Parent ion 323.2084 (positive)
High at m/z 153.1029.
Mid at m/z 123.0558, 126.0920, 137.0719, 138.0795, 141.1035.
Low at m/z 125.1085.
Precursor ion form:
[M+H]+
Candidate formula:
C16H26N4O3
Which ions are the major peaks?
153.1029 C8H13N2O+; 141.1035 C7H13N2O+; 138.0795 C7H10N2O+; 137.0719 C7H9N2O+; 126.0920 C7H12NO+; 123.0558 C6H7N2O+
The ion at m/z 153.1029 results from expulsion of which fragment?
C8H14N2O2
Groups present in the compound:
amide; lactam; methoxy; pyrazole
Connectivity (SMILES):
CCc1nn(C)c(OC)c1CNC(=O)C(CC)N1CCCC1=O
MS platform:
Bruker timsTOF Pro 2
CE:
40 eV
CCS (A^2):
176.2
